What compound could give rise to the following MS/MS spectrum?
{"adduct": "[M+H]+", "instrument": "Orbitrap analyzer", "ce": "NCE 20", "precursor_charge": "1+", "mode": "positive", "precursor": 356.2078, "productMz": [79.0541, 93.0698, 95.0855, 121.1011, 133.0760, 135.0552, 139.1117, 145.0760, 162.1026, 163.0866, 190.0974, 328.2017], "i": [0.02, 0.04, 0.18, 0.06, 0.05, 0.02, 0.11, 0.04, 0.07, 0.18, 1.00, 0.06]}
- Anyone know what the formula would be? C19H25N5O2
- Proposed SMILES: Cc1ccc(-c2nnn(CC(=O)NC3CCCC34CCOCC4)n2)cc1
